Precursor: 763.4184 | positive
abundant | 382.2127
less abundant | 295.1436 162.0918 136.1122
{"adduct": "[2M+H]+", "formula": "C22H27N3O3", "precursor_ion": "C44H55N6O6+", "fragments": "382.2127 C22H28N3O3+; 295.1436 C18H19N2O2+; 162.0918 C10H12NO+; 136.1122 C9H14N+", "rdbe": "11", "smiles": "C1CC1n1c(C)cc(C(=O)Nc2cccc(C(=O)N3CCOCC3)c2C)c1C", "instrument": "Bruker timsTOF Pro 2", "collision_energy": "20/40/60 eV combined", "ccs": "289.1"}
